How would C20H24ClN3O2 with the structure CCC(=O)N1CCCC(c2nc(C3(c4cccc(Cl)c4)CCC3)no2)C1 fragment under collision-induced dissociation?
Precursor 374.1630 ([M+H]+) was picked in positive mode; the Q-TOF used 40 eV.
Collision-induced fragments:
- major (> 30 %): 165.0471 [C10H10Cl+] / 137.0157 [C8H6Cl+] / 130.0780 [C10H10+] / 129.0703 [C10H9+] / 112.0763 [C6H10NO+] / 84.0816 [C5H10N+]
- moderate (5–30 %): 190.0422 / 125.0158 [C7H6Cl+]
Collision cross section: 183.1
